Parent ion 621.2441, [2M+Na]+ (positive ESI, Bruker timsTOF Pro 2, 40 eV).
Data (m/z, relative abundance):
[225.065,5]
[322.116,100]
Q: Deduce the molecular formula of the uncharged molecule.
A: C16H17N3O3
Q: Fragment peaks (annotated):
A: 322.116 C16H17N3NaO3+; 225.065 C13H9N2O2+
Q: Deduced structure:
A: Cc1ccn(-c2cccc(C(=O)N3CCCC3C(=O)O)c2)n1
